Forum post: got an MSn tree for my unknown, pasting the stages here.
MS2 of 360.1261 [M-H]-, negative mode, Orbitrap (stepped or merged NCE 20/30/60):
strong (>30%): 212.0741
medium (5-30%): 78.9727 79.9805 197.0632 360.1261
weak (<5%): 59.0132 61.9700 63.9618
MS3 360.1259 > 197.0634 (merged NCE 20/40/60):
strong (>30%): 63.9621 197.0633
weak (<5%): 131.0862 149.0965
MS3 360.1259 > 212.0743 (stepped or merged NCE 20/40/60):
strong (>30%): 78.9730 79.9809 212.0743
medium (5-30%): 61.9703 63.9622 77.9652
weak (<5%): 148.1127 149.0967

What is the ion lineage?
C19H22NO4S- -(C9H9NO2)-> C10H13O2S-
C19H22NO4S- -(C9H8O2)-> C10H14NO2S-
What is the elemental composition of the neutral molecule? C19H23NO4S. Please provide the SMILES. c1c(CC)ccc(CC)c1S(=O)(=O)NC(CC(=O)O)c1ccccc1.
